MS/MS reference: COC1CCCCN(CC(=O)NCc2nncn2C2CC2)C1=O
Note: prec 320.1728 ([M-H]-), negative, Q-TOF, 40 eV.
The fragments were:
>30%: [97.052 [C3H5N4-], 199.109, 280.142]
5-30%: [81.046 [C4H5N2-], 99.020 [C3H3N2O2-], 123.032, 124.076 [C7H10NO-], 142.087 [C7H12NO2-], 167.081 [C8H11N2O2-], 239.141]
<5%: [137.082 [C6H9N4-], 239.135]
Collision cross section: 186.4
